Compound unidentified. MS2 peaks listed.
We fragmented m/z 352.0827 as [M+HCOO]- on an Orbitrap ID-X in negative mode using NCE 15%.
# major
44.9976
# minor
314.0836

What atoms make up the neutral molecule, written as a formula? C11H10F5N5
Best-matching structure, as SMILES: FC1(F)CCN(c2ccc3nnc(C(F)(F)F)n3n2)CC1
